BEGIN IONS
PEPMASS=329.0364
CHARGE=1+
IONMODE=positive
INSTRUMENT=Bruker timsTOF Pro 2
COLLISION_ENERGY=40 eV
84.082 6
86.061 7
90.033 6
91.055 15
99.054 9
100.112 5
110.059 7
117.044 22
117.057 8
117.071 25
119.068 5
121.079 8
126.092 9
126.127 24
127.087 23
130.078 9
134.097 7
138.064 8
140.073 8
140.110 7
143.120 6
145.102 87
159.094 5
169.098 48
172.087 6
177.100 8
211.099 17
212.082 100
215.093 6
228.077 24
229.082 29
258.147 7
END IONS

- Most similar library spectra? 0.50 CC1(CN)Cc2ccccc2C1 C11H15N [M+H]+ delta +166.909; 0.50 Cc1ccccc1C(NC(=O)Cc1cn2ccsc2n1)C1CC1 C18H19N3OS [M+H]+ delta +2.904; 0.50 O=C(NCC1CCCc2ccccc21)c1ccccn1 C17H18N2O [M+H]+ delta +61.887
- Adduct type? [M+H]+
- Formula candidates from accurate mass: C13H13ClN2O4S (+2.0 ppm), C8H13ClF4N2O3S (+6.0 ppm), C12H8N8S2 (-6.7 ppm); 115 CHNOPSFCl formulas within 10 ppm
- Molecular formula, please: C13H13ClN2O4S
- Fragment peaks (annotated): 110.059 C6H8NO+, 90.033 C6H4N+, 86.061 C4H8NO+, 84.082 C5H10N+
- Tentative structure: c1(Cl)cc(S(=O)(=O)N2CC(C)C(C(=O)O)C2)ccc1C#N
